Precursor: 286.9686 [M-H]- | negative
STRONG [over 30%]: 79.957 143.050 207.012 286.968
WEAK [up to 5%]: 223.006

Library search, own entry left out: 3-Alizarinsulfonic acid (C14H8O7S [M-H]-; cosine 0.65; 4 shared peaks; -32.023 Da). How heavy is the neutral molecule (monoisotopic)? 287.9762. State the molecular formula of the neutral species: C10H8O6S2. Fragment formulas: 207.012 C10H7O3S-; 79.957 O3S-. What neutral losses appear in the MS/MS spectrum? O3S (sulfur trioxide) to 207.012. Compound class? Naphthalene sulfonic acids and derivatives. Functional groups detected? sulfonic acid; benzene ring. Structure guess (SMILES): O=S(=O)(O)c1cccc2c(S(=O)(=O)O)cccc12. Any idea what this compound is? 1,5-NAPHTHALENEDISULFONIC ACID. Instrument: Orbitrap ID-X. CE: stepped or merged NCE 20/45/60.
